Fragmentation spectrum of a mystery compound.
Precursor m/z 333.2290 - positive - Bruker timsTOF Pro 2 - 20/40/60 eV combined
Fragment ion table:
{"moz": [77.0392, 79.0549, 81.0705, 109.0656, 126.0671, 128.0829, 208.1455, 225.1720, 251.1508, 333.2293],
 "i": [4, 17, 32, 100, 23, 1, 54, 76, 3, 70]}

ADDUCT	[M+H]+
NEUTRAL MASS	332.2212
PRECURSOR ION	C18H29N4O2+
FRAGMENTS	225.1720 C11H21N4O+, 208.1455 C11H18N3O+, 126.0671 C5H8N3O+, 109.0656 C7H9O+, 81.0705 C6H9+, 79.0549 C6H7+, 77.0392 C6H5+
FORMULA	C18H28N4O2
RDBE	7
GROUPS	amide
SMILES	n1(C)nc(CC2CCCCC2NC(=O)C=C2CCCC2)n(C)c1=O
